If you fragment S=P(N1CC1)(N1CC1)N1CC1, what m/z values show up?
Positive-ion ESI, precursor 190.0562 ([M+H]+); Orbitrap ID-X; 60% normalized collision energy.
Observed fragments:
42.0338 25
44.9792 6
45.9841 5
45.9871 6
46.9949 24
56.0493 20
58.9949 7
59.9996 35
61.0105 34
62.0183 29
62.9451 100
71.9995 8
74.0152 13
76.9607 7
79.0210 21
101.0261 4
103.9716 27
105.9874 5
